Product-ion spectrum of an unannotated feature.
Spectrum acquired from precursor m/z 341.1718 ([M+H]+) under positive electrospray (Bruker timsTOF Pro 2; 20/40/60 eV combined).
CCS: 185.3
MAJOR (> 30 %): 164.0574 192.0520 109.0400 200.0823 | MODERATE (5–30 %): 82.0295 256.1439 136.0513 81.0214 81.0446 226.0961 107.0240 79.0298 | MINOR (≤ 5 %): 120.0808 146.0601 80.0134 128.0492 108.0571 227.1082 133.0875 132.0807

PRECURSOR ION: C17H21N6O2+
FRAGMENTS: 192.0520 C7H6N5O2+, 164.0574 C6H6N5O+, 146.0601 C9H8NO+, 120.0808 C8H10N+
FORMULA: C17H20N6O2
GROUPS: amide; benzene ring; pyrazole
SMILES: c1nn(C)c2nnn(CC(=O)Nc3ccc(C(C)CC)cc3)c(=O)c12
NAME: N-[4-(butan-2-yl)phenyl]-2-{7-methyl-4-oxo-3H,4H,7H-pyrazolo[3,4-d][1,2,3]triazin-3-yl}acetamide
